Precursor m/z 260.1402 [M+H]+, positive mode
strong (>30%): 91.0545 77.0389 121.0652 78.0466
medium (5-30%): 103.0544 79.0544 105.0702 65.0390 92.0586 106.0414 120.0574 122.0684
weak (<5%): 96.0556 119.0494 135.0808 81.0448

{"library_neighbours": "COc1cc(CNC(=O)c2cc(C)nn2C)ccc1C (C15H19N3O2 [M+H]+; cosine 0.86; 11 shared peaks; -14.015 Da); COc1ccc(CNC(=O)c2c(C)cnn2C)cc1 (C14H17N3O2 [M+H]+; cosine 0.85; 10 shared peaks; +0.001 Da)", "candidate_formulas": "C6H19ClFN7O (+2.2 ppm), C14H17N3O2 (+3.3 ppm), C11H21ClF3N (+5.6 ppm), C11H21N3O2S (-9.7 ppm); 13 CHNOPSFCl formulas within 10 ppm", "formula": "C14H17N3O2", "smiles": "COc1cccc(CCC(=O)Nc2cnn(C)c2)c1", "name": "3-(3-methoxyphenyl)-N-(1-methyl-1H-pyrazol-4-yl)propanamide", "instrument": "Bruker timsTOF Pro 2", "collision_energy": "60 eV", "ccs": "161.5"}
